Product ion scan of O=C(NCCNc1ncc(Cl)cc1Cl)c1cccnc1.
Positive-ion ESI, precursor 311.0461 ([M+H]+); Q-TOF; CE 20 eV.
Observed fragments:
106.029 6 (C6H4NO+)
149.072 100 (C8H9N2O+)
188.999 12 (C7H7Cl2N2+)
293.036 5 (C13H11Cl2N4+)
294.021 3 (C13H10Cl2N3O+)
311.046 53 (C13H13Cl2N4O+)
Collision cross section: 168.7
